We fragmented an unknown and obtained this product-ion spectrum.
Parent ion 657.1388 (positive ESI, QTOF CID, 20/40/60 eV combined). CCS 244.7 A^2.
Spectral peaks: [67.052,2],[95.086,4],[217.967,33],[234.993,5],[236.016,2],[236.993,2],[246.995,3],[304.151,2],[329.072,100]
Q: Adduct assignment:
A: [2M+H]+
Q: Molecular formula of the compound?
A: C14H17ClN2O3S
Q: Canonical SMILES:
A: NS(=O)(=O)c1ccc(C(=O)N2CC3CCCCC32)c(Cl)c1
